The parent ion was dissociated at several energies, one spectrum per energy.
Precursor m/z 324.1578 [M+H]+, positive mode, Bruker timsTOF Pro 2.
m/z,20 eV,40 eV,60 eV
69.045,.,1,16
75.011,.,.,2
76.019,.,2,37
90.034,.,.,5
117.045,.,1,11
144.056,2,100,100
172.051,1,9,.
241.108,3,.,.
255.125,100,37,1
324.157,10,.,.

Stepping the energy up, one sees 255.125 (C14H15N4O+) lose its lead to 144.056 (C8H6N3+).
Question: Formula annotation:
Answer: C16H17N7O
Question: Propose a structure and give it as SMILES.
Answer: O=C(c1cc(-n2cccn2)ccn1)N1CCCC1Cn1ccnn1
